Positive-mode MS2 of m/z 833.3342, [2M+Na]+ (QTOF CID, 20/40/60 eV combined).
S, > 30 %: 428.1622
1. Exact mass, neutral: 405.1722
2. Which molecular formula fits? C20H27N3O4S
